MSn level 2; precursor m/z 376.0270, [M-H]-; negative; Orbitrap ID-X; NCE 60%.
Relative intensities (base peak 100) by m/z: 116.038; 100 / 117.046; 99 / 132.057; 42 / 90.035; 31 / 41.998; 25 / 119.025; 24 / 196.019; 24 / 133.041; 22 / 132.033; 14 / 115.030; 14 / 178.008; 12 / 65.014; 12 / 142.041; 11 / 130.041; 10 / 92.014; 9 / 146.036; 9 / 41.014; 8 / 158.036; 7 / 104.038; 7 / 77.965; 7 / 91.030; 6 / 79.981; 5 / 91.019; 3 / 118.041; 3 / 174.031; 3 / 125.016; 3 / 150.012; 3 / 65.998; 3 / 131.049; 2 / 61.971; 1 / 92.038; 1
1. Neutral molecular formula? C15H12ClN5O3S
2. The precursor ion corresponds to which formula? C15H11ClN5O3S-
3. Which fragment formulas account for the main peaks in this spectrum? 130.041 C7H4N3-; 77.965 NO2S-; 41.998 CNO-
4. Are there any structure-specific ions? 41.998 = cyanate
5. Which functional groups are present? amide; sulfonamide; benzene ring; aryl chloride
6. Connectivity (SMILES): c1nnnn1-c1cccc(S(=O)(=O)NC(=O)Cc2ccc(Cl)cc2)c1
